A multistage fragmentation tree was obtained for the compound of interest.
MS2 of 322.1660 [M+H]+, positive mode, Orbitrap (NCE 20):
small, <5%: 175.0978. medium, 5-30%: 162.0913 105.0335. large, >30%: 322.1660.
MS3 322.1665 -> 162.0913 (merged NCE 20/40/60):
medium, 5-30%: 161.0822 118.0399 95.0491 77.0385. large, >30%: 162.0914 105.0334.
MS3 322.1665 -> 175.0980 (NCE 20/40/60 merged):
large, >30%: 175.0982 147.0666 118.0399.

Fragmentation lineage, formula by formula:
C18H20N5O+ -(C8H8N4)-> C10H12NO+
C18H20N5O+ -(C9H9NO)-> C9H11N4+
What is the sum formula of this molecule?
C18H19N5O
Proposed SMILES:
O=C(c1ccccc1)N1CCCN(c2ncnc3[nH]ccc23)CC1
